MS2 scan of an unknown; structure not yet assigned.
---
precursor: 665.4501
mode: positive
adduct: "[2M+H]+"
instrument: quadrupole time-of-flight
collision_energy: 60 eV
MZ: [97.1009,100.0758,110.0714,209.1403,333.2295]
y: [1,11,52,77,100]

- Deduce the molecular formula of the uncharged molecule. C18H28N4O2
- Functional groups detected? amide; methoxy; pyrrolidine
- Please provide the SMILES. COC1CC(c2nnc3n2CCC3)N(C(=O)C2CCCCCC2)C1
